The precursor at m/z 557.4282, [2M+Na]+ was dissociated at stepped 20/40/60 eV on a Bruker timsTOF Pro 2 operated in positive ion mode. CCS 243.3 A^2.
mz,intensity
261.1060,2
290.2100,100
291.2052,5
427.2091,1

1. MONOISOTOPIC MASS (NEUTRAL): 267.2198
2. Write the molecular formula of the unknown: C16H29NO2
